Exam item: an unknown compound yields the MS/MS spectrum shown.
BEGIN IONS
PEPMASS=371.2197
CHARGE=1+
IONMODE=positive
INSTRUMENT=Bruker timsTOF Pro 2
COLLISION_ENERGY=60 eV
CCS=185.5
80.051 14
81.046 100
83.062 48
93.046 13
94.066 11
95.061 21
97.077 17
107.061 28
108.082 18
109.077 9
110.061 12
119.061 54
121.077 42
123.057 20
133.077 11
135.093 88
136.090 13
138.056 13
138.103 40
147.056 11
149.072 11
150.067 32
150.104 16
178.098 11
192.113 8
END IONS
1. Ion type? [M+H]+
2. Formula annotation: C19H26N6O2
3. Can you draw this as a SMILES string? CCN1C(=O)CC(C(=O)N2CCC(c3cn[nH]c3)CC2)C1c1nccn1C
